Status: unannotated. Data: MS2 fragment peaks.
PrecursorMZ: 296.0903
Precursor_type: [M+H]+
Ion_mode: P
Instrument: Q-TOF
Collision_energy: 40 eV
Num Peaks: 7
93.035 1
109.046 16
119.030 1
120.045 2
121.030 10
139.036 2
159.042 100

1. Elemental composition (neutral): C15H12F3NO2
2. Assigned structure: O=C(NCc1ccc(C(F)(F)F)cc1)c1ccccc1O
